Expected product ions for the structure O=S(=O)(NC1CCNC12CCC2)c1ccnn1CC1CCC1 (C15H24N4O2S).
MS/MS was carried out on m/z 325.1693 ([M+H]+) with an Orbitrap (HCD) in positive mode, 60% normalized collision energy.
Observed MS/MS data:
82.065[999](C5H8N+) 110.096[783](C7H12N+) 81.070[444](C6H9+) 69.070[258](C5H9+) 67.054[179](C5H7+) 68.049[149](C4H6N+) 79.054[149](C6H7+) 96.080[116](C6H10N+) 55.054[112](C4H7+) 69.057[112](C4H7N+) 93.070[101](C7H9+) 91.054[90](C7H7+) 80.049[70](C5H6N+) 97.088[70](C6H11N+) 108.080[65](C7H10N+) 67.041[55](C4H5N+) 95.049[55] 56.049[49](C3H6N+) 41.038[46](C3H5+)
